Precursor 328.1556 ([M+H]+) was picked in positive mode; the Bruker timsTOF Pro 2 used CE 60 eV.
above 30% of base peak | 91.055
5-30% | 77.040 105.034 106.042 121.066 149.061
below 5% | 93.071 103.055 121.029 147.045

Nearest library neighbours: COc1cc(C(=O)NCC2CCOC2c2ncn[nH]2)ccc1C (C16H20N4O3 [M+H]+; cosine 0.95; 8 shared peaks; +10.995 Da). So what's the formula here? C19H21NO4. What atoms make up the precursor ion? C19H22NO4+. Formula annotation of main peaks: 149.061 C9H9O2+; 121.066 C8H9O+; 106.042 C7H6O+; 91.055 C7H7+; 77.040 C6H5+. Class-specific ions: 105.034 = benzoyl; 77.040 = phenyl. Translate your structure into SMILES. COc1cc(C(=O)N(C)CC2COc3ccccc3O2)ccc1C.
